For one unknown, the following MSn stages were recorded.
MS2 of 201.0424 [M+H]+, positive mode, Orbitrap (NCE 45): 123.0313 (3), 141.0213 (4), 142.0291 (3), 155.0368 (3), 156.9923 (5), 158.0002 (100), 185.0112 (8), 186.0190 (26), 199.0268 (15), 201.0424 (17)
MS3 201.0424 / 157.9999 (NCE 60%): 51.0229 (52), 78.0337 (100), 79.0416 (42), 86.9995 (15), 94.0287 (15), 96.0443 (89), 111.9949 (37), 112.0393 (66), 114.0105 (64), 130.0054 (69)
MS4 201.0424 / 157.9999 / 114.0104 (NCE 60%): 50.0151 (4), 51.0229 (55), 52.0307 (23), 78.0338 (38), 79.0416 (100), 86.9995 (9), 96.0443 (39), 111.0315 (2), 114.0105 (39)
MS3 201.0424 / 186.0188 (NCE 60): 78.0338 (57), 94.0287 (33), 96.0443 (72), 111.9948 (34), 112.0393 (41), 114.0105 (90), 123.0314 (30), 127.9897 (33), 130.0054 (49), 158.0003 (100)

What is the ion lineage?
C8H10ClN2O2+, minus C2H5N gives C6H5ClNO2+, minus CO2 gives C5H5ClN+
C8H10ClN2O2+, minus CH3 gives C7H7ClN2O2+
Formula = C8H9ClN2O2
Smiles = CN(C)c1ncc(C(=O)O)cc1Cl
